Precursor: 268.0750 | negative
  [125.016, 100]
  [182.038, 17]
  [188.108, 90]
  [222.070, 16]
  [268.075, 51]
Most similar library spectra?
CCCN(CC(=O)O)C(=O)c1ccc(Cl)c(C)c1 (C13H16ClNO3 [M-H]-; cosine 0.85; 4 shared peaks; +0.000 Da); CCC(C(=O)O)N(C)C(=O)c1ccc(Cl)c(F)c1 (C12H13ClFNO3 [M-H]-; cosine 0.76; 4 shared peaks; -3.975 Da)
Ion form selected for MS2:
[M-H]-
Empirical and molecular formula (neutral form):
C13H16ClNO3
Double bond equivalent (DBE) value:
6
State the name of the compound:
2-[1-(2-chloro-4-methylphenyl)-N-methylformamido]butanoic acid
Give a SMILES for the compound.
CCC(C(=O)O)N(C)C(=O)c1ccc(C)cc1Cl
Instrument:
Orbitrap ID-X
Collision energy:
NCE 30
